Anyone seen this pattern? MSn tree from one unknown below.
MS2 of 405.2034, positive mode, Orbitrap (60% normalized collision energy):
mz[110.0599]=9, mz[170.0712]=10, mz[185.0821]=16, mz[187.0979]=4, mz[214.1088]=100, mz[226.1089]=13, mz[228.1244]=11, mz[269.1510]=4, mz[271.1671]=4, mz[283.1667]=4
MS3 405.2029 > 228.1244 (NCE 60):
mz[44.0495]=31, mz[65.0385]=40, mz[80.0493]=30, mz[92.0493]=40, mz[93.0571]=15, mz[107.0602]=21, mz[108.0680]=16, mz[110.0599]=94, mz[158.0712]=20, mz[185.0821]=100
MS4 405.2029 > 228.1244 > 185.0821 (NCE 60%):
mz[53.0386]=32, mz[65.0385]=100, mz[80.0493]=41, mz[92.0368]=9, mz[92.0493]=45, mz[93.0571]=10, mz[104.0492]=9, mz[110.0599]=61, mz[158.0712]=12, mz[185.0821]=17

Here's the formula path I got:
C22H25N6O2+ -(C10H11NO2)-> C12H14N5+ -(C2H5N)-> C10H9N4+
1. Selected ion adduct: [M+H]+
2. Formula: C22H24N6O2
3. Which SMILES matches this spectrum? Cc1ccnc(Nc2ccc(N3CCN(C(=O)COc4ccccc4)CC3)nn2)c1
